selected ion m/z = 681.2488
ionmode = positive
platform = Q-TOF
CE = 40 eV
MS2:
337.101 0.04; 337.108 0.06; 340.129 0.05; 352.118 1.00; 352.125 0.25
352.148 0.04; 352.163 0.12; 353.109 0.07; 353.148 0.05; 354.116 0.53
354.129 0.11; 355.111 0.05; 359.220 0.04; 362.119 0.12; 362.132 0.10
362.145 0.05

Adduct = [2M+Na]+
Neutral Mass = 329.1295
Formula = C18H20ClN3O
Rdbe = 10
Smiles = c1(C(N)=O)cnc(N2CCCC2Cc2ccc(C)cc2)c(Cl)c1
